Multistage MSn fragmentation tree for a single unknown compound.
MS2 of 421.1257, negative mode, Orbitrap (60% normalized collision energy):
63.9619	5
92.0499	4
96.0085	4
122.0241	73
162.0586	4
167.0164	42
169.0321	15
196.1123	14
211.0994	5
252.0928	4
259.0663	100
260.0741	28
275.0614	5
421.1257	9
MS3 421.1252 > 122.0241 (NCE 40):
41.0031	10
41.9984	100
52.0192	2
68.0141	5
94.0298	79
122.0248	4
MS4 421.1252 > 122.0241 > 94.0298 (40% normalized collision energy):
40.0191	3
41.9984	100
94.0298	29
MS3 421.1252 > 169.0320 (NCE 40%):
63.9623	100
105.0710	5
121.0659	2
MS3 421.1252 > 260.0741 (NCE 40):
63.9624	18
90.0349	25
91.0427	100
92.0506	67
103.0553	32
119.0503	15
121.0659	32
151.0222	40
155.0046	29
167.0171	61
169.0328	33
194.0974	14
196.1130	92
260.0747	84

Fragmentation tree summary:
C20H25N2O4S2- -(C12H16N2O2S)-> C8H9O2S-
C20H25N2O4S2- -(C6H11NO2S)-> C14H14NO2S-
{"adduct": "[M-H]-", "formula": "C20H26N2O4S2", "name": "N-{4-[(cyclohexylamino)sulfonyl]phenyl}-2,5-dimethylbenzenesulfonamide", "smiles": "c1cc(S(=O)(=O)NC2CCCCC2)ccc1NS(=O)(=O)c1cc(C)ccc1C"}
